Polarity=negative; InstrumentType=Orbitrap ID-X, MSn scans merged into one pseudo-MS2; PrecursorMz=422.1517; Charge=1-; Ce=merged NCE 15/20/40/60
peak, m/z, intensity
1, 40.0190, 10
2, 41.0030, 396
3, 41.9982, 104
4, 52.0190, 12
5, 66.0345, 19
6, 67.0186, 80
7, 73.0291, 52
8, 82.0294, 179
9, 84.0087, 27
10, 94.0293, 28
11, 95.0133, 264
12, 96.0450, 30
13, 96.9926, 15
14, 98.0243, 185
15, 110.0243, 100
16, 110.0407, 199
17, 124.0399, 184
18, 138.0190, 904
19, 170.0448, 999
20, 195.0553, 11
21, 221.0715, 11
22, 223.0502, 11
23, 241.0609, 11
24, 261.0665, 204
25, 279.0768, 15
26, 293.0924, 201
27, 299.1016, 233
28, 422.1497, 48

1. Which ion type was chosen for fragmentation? [M-H]-
2. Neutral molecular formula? C23H22FN3O4
3. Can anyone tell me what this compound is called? EiM08-09419
4. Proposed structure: COC(=O)C(Cc1c[nH]c2ccccc12)NC(=O)C1CC(=O)N(c2ccccc2F)C1
